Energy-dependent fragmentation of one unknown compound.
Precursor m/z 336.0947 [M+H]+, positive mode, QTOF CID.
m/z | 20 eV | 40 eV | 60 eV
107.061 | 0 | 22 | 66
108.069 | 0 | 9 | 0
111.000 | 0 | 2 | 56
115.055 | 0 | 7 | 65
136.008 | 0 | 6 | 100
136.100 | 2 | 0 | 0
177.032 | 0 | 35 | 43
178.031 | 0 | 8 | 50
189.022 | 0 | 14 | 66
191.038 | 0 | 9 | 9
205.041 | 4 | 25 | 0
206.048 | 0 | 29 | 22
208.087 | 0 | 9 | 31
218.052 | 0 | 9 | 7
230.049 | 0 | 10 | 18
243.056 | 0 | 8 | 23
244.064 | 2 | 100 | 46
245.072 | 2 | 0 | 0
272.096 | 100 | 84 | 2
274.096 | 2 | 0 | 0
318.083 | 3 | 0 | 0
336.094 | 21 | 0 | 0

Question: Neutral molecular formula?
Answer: C16H18ClN3OS
Question: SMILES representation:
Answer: CS(=O)C1(CNc2ccc(-c3ccccc3Cl)nn2)CCC1
